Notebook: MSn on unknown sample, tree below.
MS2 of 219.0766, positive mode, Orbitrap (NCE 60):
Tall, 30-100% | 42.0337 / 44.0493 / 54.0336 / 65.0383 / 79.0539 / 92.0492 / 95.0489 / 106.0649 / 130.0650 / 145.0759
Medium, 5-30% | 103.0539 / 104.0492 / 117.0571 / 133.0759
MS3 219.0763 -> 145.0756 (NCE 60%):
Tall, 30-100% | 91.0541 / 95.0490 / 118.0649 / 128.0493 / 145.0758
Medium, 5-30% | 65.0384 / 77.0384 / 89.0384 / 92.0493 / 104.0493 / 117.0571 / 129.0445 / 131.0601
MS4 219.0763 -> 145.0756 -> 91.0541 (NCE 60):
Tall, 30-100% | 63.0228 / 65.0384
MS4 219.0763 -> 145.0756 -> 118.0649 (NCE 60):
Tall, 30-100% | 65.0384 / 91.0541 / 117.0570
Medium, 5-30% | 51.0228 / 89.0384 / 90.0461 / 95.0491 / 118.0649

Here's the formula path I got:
C11H11N2O3+ -(C2H2O3)-> C9H9N2+ -(C2H2N2)-> C7H7+
C11H11N2O3+ -(C2H2O3)-> C9H9N2+ -(CHN)-> C8H8N+
Adduct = [M+H]+
Formula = C11H10N2O3
Smiles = CC1=NN(c2ccc(C(=O)O)cc2)C(=O)C1
